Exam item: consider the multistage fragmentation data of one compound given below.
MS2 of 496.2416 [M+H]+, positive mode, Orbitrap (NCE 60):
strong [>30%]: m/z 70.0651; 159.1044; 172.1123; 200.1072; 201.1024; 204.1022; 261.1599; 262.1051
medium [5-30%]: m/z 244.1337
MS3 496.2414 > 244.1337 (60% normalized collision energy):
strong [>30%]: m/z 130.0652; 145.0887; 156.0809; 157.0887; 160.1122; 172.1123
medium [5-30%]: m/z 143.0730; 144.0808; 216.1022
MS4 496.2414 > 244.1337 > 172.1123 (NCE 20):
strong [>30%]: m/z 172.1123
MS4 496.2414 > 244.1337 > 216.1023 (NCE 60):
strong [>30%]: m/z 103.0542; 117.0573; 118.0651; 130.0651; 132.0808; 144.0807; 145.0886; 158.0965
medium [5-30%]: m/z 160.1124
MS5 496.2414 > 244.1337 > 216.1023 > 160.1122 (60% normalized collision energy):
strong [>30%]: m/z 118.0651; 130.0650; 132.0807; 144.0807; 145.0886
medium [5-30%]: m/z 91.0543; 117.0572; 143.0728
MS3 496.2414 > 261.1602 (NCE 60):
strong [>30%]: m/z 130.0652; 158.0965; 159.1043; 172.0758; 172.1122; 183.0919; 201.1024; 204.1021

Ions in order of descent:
C25H33F3N3O4+ -(C10H15F3N2O2)-> C15H18NO2+ -(C3H4O2)-> C12H14N+
C25H33F3N3O4+ -(C10H15F3N2O2)-> C15H18NO2+ -(C2H4)-> C13H14NO2+ -(C2O2)-> C11H14N+
C25H33F3N3O4+ -(C10H12F3NO2)-> C15H21N2O2+
FORMULA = C25H32F3N3O4
SMILES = CC(Cc1cc2c(c(C(N)=O)c1)N(CCCO)CC2)NCCOc1ccccc1OCC(F)(F)F
NAME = Silodosin
